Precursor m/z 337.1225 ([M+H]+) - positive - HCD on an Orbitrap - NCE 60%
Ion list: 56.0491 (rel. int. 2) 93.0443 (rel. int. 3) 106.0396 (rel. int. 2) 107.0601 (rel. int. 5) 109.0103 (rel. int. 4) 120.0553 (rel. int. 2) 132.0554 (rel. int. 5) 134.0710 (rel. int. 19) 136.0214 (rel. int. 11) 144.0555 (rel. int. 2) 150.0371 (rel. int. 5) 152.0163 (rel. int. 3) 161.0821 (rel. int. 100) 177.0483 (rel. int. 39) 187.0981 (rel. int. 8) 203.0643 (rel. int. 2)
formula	C17H16N6S
groups	aniline nitrogen; benzene ring; piperazine; pyrazole
smiles	n12ccnc(N3CCN(c4nsc5ccccc45)CC3)c1ccn2
